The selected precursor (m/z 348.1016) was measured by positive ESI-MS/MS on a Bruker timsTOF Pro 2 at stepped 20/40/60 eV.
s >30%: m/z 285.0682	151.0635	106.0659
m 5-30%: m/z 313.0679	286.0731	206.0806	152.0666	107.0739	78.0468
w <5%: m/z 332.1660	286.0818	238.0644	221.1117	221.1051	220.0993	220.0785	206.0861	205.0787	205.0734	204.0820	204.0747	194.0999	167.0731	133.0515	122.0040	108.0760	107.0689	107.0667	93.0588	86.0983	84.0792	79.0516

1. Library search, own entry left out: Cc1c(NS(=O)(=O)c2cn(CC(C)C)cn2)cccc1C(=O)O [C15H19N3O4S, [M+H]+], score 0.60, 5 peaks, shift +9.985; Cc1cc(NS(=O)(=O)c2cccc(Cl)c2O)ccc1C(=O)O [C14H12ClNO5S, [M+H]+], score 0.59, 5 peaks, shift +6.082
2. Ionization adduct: [M+NH4]+
3. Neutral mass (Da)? 330.0674
4. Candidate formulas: C16H14N2O4S (+1.0 ppm), C8H14Cl2F2N8 (-2.7 ppm), C19H16ClFS (+9.8 ppm); 92 CHNOPSFCl formulas within 10 ppm
5. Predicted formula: C16H14N2O4S
6. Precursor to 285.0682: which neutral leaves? CH5NO2
7. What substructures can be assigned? carboxylic acid, aniline nitrogen, nitrile, sulfonamide, benzene ring
8. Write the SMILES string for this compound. O=C(O)Cc1cccc(NS(=O)(=O)c2cc(C#N)ccc2C)c1
